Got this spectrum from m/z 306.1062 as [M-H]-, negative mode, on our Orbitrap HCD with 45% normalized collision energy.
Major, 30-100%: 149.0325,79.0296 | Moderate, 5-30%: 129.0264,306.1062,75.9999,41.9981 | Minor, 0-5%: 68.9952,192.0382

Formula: C12H16F3N3O3
Diagnostic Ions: 41.9981 = cyanate
Smiles: Cc1c(C(=O)NC2(CCO)CCOC2)n[nH]c1C(F)(F)F
